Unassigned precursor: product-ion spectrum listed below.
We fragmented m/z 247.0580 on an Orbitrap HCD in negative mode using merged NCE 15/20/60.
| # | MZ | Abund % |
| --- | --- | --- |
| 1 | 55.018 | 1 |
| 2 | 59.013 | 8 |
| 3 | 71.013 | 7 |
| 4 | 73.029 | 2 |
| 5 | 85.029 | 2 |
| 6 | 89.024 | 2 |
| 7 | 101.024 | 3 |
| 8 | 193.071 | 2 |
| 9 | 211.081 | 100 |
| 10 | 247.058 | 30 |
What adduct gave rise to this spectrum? [M+Cl]-. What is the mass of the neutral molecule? 212.0896. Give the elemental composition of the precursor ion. C7H16ClO7-. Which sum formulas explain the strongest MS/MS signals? 211.081 C7H15O7-, 101.024 C4H5O3-, 71.013 C3H3O2-, 59.013 C2H3O2-. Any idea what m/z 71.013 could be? C3H3O2-. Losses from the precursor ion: ClH (hydrogen chloride) to 211.081. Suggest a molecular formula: C7H16O7. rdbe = 0. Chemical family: Organooxygen compounds. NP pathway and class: Carbohydrates; Saccharides; Monosaccharides. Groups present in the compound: alcohol. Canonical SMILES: OCC(O)C(O)C(O)C(O)C(O)CO. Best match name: Perseitol. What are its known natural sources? Scurrula fusca.
